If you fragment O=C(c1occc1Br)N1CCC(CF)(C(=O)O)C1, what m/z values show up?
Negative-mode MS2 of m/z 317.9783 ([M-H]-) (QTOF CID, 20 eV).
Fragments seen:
above 30% of base peak: 78.9196 [Br-]; 253.9820 [C10H9BrNO2-]. 5-30%: 174.0563 [C10H8NO2-]; 317.9791 [C11H10BrFNO4-]. below 5%: 144.9278 [C4H2BrO-].
CCS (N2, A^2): 162.9
